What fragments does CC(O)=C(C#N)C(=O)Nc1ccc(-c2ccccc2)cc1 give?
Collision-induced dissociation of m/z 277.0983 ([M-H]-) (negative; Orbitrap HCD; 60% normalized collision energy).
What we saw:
40.019;12 = C2H2N-
41.003;6
65.998;14 = C3NO-
82.030;100 = C4H4NO-
168.082;69 = C12H10N-
